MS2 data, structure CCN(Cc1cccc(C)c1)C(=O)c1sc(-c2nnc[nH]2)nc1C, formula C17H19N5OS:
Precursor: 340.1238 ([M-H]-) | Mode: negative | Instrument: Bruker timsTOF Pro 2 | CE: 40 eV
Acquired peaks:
93.0204:999 164.0156:103 191.0395:97 192.0105:173[C7H4N4OS-] 192.0475:164 220.0296:178[C8H6N5OS-] 312.0923:88[C15H14N5OS-] 340.1236:808[C17H18N5OS-]
CCS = 189.1
